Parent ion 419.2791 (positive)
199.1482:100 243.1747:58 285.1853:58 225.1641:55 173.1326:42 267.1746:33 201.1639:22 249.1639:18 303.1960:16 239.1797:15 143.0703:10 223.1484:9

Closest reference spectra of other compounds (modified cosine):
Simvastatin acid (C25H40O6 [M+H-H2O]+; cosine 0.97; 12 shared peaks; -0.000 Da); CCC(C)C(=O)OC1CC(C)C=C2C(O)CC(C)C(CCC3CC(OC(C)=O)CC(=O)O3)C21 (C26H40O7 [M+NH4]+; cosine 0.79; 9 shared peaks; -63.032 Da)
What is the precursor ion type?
[M+H]+
Possible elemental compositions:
C25H38O5 (-0.2 ppm), C21H34F4N4 (-0.3 ppm), C20H39ClN4O3 (+1.8 ppm), C18H35F5N4O (-3.1 ppm); 19 CHNOPSFCl formulas within 5 ppm
Suggest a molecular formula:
C25H38O5
Major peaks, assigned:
285.1853 C19H25O2+, 267.1746 C19H23O+, 249.1639 C19H21+, 243.1747 C17H23O+, 225.1641 C17H21+, 201.1639 C15H21+, 199.1482 C15H19+, 173.1326 C13H17+
Loss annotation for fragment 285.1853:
C6H14O3
What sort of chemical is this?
Organoheterocyclic compounds > Lactones
Best-matching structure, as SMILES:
CCC(C)(C)C(=O)OC1CC(C)C=C2C=CC(C)C(CCC3CC(O)CC(=O)O3)C21
Compound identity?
simvastatin
Which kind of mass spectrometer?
Orbitrap ID-X
Collision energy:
20% (normalized)
